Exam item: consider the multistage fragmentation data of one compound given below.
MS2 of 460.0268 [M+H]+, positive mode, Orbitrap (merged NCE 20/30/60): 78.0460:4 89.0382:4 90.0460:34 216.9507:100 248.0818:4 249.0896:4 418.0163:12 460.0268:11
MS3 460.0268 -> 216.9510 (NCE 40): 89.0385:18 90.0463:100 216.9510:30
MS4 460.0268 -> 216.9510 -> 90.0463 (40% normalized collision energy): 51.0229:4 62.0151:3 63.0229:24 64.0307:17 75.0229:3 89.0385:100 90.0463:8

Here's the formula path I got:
C18H15IN5O2+ -(C11H9N5O2)-> C7H6I+ -(I)-> C7H6+
FORMULA	C18H14IN5O2
CLASS	Benzimidazoles
SMILES	CC(=O)Nc1nonc1-c1nc2ccccc2n1Cc1cccc(I)c1
